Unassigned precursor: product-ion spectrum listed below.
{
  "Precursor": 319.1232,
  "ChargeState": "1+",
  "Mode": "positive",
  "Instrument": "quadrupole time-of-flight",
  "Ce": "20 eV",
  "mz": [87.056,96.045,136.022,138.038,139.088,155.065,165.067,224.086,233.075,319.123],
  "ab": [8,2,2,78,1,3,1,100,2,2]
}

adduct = [M+H]+
formula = C15H18N4O2S
name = 3-[cyclopropyl(1,3-thiazol-2-yl)methyl]-1-[2-(pyridin-3-yloxy)ethyl]urea
smiles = O=C(NCCOc1cccnc1)NC(c1nccs1)C1CC1
